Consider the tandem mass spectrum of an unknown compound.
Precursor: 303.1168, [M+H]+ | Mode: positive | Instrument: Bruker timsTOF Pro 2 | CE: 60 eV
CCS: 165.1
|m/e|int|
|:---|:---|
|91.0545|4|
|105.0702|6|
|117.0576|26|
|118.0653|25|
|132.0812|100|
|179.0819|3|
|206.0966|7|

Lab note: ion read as [M+H]+, so M = 303.1168 - 1.0073 = 302.1095 Da.
Elemental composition C16H18N2O2S (+2.1 ppm, RDBE 9), picked from 49 formulas within 10 ppm.
Annotated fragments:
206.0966 C15H12N+, loss of CH7NO2S
132.0812 C9H10N+, loss of C7H9NO2S
118.0653 C8H8N+, loss of C8H11NO2S
117.0576 C8H7N+, loss of C8H12NO2S
105.0702 C8H9+, loss of C8H10N2O2S
91.0545 C7H7+, loss of C9H12N2O2S; benzyl/tropylium
Which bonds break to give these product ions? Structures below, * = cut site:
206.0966 *c1ccccc1CN1CCc2c(*)cccc21
132.0812 *N1CCc2c(C)cccc21
118.0653 *c1cccc2c1CCN2*
117.0576 *c1cccc2c1CCN2*
So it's Cc1cccc2c1CCN2Cc1ccccc1S(N)(=O)=O, which fits C16H18N2O2S.
